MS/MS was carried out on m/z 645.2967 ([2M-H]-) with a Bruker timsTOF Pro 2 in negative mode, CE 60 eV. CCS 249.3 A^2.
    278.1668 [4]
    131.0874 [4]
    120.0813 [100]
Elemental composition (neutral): C20H21NO3
Substructures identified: carboxylic acid; amide; benzene ring
Canonical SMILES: CC(C(=O)O)c1cccc(NC(=O)C2CCCc3ccccc32)c1
Compound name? 2-[3-(1,2,3,4-tetrahydronaphthalene-1-amido)phenyl]propanoic acid
